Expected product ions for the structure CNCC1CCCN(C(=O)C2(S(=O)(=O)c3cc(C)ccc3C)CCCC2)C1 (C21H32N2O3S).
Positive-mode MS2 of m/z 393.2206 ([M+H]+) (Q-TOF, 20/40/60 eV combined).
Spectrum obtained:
95.0497=15 = C6H7O+,
140.1079=19 = C8H14NO+,
181.1470=17 = C11H19NO+,
192.1391=8 = C12H18NO+,
223.1813=26 = C13H23N2O+,
393.2223=100 = C21H33N2O3S+
